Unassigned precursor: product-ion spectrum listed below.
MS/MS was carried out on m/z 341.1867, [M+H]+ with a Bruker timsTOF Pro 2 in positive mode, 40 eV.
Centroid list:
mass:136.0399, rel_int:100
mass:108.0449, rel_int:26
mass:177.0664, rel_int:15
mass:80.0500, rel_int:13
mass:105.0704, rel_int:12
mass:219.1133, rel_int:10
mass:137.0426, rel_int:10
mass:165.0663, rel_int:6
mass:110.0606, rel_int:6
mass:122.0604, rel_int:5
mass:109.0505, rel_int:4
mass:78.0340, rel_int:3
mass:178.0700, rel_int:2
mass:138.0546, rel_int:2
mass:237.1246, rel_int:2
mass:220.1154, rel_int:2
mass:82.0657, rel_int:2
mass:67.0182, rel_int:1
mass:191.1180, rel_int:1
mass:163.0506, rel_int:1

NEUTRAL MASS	340.1787
PRECURSOR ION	C20H25N2O3+
FRAGMENTS	177.0664 C9H9N2O2+; 136.0399 C7H6NO2+; 108.0449 C6H6NO+
FORMULA	C20H24N2O3
RDBE	10
GROUPS	amide, benzene ring, pyridine, piperidine
SMILES	c1(C(=O)N2CCC(OCCc3ccccc3)CC2)ccn(C)c(=O)c1
